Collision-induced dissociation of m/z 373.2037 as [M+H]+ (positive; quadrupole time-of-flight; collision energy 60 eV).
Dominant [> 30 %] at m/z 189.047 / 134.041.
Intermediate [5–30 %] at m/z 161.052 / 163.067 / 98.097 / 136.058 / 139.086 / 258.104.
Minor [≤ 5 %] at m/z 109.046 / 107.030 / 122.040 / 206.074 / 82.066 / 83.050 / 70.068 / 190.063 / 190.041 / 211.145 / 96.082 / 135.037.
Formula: C20H25FN4O2
Smiles: O=C(NC1CCN(CC2CCOC2)CC1)c1cncn1-c1ccc(F)cc1
